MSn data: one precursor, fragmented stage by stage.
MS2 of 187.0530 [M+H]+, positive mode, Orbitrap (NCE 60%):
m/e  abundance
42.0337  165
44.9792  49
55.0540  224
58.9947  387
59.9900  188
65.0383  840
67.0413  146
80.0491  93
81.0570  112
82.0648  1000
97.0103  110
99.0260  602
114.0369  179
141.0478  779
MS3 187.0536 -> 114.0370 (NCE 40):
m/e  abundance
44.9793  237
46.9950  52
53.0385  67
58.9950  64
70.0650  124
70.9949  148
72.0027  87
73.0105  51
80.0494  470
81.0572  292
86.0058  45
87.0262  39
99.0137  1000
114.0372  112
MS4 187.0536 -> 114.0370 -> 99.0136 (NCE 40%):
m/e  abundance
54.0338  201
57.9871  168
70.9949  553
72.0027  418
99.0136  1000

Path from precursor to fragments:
C7H11N2O2S+ -(C2H3NO2)-> C5H8NS+ -(CH3)-> C4H5NS+
Question: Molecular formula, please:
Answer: C7H10N2O2S
Question: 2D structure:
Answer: CC(C)c1sc(N)nc1C(=O)O
